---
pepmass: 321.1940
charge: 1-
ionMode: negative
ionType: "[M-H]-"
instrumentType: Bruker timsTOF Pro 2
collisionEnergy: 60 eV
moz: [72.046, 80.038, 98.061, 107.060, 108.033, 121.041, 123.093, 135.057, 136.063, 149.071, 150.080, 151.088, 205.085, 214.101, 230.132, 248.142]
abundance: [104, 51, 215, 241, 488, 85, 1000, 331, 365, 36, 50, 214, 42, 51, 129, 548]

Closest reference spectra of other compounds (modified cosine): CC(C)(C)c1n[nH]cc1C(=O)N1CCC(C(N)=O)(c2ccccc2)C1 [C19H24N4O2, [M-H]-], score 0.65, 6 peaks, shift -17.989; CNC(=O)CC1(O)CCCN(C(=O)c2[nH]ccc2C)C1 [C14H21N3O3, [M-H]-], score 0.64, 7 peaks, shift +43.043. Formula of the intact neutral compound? C16H26N4O3. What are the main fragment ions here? 248.142 C13H18N3O2-, 136.063 C7H8N2O-, 135.057 C7H7N2O-, 123.093 C7H11N2-, 108.033 C5H4N2O-. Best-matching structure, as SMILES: CNC(=O)CC1(O)CCCN(C(=O)c2c[nH]nc2C(C)(C)C)C1.
